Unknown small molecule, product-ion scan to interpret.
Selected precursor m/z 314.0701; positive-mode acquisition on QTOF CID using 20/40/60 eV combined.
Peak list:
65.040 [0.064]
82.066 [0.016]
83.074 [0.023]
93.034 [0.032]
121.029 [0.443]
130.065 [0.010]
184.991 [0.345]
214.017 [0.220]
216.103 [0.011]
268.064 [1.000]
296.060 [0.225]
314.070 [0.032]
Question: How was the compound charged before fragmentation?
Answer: [M+H]+
Question: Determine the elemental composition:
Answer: C13H15NO6S
Question: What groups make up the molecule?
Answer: carboxylic acid, sulfonamide, benzene ring, piperidine
Question: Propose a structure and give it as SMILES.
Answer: O=C(O)C1CCCN(S(=O)(=O)c2cccc3c2OCO3)C1
